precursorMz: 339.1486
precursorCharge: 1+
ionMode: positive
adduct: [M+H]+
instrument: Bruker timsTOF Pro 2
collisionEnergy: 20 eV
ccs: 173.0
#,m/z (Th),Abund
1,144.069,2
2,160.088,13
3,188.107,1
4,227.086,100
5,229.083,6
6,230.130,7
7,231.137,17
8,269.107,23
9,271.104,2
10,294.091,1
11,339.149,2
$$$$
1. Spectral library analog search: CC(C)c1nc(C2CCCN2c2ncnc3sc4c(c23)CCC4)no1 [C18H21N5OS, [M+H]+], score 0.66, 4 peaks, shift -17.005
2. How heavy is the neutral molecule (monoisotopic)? 338.1413
3. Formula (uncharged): C15H22N4O3S
4. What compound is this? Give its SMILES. CCCc1nc(CNc2ccc(C)c(S(=O)(=O)N(C)C)c2)no1
5. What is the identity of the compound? N,N,2-trimethyl-5-{[(5-propyl-1,2,4-oxadiazol-3-yl)methyl]amino}benzene-1-sulfonamide
